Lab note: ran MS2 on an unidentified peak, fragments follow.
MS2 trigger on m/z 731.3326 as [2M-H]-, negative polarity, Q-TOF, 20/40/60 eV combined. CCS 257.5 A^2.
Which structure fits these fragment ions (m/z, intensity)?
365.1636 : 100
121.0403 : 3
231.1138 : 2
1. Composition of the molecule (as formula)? C20H22N4O3
2. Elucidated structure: CN1C(=O)CCC(C(=O)N2CCc3nc[nH]c(=O)c3C2)C1c1ccccc1
